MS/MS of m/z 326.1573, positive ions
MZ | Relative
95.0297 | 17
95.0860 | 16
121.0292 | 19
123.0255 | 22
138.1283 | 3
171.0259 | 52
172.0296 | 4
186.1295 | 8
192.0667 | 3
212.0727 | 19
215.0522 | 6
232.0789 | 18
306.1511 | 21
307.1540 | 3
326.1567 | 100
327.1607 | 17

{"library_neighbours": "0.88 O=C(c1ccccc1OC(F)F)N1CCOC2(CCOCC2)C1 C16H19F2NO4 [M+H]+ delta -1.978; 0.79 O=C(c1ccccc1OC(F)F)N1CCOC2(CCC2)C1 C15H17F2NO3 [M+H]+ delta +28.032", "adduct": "[M+H]+", "formula": "C17H21F2NO3", "precursor_ion": "C17H22F2NO3+", "smiles": "O=C(c1ccccc1OC(F)F)N1CCOC2(CCCCC2)C1", "instrument": "Bruker timsTOF Pro 2", "collision_energy": "stepped 20/40/60 eV", "ccs": "169.7"}
